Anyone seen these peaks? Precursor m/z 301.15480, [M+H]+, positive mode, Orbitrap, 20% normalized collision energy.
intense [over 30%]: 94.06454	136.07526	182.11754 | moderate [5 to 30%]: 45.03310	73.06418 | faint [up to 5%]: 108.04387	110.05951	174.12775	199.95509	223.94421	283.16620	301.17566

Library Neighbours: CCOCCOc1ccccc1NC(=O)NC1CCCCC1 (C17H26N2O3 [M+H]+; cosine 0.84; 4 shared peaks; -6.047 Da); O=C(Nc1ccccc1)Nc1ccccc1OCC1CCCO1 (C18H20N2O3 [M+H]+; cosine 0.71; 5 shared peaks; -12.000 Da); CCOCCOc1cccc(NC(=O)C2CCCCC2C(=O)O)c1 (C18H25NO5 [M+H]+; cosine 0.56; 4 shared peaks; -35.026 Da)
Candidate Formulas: C17H20N2O3 (+0.4 ppm), C9H22ClFN6O2 (-0.5 ppm), C10H26ClN4O2P (-2.2 ppm), C9H24N4O5S (+2.6 ppm), C12H20F4N2O2 (+4.8 ppm); 16 CHNOPSFCl formulas within 5 ppm
Formula: C17H20N2O3
Precursor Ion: C17H21N2O3+
Fragments: 182.11754 C10H16NO2+; 136.07526 C8H10NO+; 94.06454 C6H8N+; 73.06418 C4H9O+; 45.03310 C2H5O+
Groups: urea, benzene ring
Smiles: c1(OCCOCC)ccccc1NC(=O)Nc1ccccc1
